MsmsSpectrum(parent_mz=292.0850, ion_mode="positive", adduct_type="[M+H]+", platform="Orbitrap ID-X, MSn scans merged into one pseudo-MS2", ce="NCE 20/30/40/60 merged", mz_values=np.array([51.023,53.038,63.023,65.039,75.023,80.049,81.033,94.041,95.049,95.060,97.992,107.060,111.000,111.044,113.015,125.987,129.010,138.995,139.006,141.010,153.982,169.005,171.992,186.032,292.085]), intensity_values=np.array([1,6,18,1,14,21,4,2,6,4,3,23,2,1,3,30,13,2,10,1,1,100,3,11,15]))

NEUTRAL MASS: 291.0775
FORMULA: C14H14ClN3O2
FRAGMENTS: 169.005 C8H6ClO2+, 125.987 C6H3ClO+, 107.060 C6H7N2+, 80.049 C5H6N+, 75.023 C6H3+
NAME: 5-(4-CHLORO-2-METHOXYBENZOYL)-4,5,6,7-TETRAHYDRO-1H-IMIDAZO[4,5-C]PYRIDINE
SMILES: COc1cc(Cl)ccc1C(=O)N1CCc2nc[nH]c2C1
